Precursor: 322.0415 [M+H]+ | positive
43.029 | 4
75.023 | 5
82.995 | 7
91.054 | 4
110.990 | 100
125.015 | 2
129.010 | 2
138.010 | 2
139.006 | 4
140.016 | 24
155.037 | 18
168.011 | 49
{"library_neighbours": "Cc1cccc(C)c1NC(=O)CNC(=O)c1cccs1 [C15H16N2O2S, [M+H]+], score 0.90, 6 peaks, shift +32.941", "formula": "C14H12ClN3O2S", "fragments": "168.011 C7H6NO2S+; 140.016 C6H6NOS+; 110.990 C5H3OS+", "smiles": "O=C(CNC(=O)c1cccs1)NN=Cc1cccc(Cl)c1", "instrument": "Orbitrap ID-X, MSn scans merged into one pseudo-MS2", "collision_energy": "merged NCE 15/20/40/60"}
